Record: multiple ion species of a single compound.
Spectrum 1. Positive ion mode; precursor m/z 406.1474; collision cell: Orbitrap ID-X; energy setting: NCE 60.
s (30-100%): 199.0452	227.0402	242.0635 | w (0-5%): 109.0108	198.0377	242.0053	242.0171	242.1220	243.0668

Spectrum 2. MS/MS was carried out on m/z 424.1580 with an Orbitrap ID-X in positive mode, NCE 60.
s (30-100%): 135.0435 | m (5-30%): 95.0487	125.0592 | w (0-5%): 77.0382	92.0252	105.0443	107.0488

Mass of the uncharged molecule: 423.1507 from 406.1474 as [M+H-H2O]+, 423.1507 from 424.1580 as [M+H]+.
Formula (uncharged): C24H25NO4S. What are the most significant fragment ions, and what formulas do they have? from the [M+H]+ precursor, 135.0435 C8H7O2+, 125.0592 C7H9O2+, 95.0487 C6H7O+. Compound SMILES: c1(N)ccccc1SC(CC(=O)c1ccc(OC)cc1)c1ccc(OC)c(OC)c1.
